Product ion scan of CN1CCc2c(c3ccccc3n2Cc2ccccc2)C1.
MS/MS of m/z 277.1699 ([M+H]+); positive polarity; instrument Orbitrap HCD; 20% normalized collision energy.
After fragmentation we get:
	44.049 [38]
	91.054 [51]
	234.127 [999]
